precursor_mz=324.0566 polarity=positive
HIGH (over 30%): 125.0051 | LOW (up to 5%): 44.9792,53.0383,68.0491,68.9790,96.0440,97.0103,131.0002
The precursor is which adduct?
[M+H]+
Formula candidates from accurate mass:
C13H16Cl2FNO3 (+0.6 ppm), C14H14ClN3O2S (-0.6 ppm), C9H17ClF2NO5P (-2.4 ppm), C15H6F5N3 (+3.5 ppm), C15H15ClNO3P (+4.7 ppm); 42 CHNOPSFCl formulas within 5 ppm
What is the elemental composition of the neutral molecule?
C14H14ClN3O2S
Structural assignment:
Cc1csc(C(=O)N2CCC(Oc3ncc(Cl)cn3)C2)c1
MS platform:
Orbitrap ID-X
Collision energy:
60% (normalized)
